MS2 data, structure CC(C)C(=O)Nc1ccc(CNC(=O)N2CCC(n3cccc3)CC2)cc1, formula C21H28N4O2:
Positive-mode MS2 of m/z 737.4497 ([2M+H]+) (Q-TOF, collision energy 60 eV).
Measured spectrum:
- >30%: 106.066	176.107
- 5-30%: 151.123	164.108	177.105
- <5%: 82.065	84.082	146.097	206.129
